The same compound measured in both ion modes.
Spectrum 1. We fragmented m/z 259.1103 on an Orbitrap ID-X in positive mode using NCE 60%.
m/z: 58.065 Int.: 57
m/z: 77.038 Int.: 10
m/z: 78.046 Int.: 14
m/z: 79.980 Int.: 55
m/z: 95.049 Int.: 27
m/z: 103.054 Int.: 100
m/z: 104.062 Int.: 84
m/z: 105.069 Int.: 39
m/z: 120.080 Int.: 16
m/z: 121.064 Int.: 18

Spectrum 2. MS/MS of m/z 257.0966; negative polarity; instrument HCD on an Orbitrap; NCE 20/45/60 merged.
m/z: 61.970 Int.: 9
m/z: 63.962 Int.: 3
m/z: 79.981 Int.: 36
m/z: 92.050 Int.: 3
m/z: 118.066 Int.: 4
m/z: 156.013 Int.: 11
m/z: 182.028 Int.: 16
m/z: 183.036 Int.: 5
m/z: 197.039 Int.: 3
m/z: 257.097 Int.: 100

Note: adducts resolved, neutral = 258.1030 from 259.1103 as [M+H]+, 258.1039 from 257.0966 as [M-H]-.
- What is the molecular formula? C11H18N2O3S
- Assigned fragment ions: from the [M+H]+ precursor, 105.069 C8H9+, 104.062 C8H8+, 103.054 C8H7+, 79.980 H2NO2S+, 58.065 C3H8N+
- Which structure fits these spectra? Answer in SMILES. CC(O)CNC(C)c1cccc(S(N)(=O)=O)c1
